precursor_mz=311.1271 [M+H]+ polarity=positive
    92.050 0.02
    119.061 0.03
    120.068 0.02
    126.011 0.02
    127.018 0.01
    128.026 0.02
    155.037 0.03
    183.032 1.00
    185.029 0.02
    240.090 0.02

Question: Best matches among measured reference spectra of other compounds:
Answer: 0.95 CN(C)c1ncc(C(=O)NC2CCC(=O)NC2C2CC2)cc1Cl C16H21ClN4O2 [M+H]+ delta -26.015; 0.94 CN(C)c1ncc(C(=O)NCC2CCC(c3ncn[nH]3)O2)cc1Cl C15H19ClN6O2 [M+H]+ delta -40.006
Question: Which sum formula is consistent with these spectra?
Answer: C14H19ClN4O2
Question: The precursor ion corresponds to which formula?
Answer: C14H20ClN4O2+
Question: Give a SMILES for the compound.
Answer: CC1C(=O)NCCCN1C(=O)c1cnc(N(C)C)c(Cl)c1
Question: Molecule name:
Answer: (3S)-4-[5-chloro-6-(dimethylamino)pyridine-3-carbonyl]-3-methyl-1,4-diazepan-2-one
Question: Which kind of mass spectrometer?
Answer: Bruker timsTOF Pro 2
Question: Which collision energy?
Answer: 40 eV
Question: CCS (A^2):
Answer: 173.8
